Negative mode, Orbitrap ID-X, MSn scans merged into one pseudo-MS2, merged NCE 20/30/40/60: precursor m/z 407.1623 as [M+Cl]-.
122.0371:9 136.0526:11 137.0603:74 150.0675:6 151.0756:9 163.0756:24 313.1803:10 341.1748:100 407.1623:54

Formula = C22H28O5
Precursor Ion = C22H28ClO5-
Class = Lipids and lipid-like molecules > Steroids and steroid derivatives > Hydroxysteroids
Name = meprednisone
Smiles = CC1CC2C3CCC4=CC(=O)C=CC4(C)C3C(=O)CC2(C)C1(O)C(=O)CO
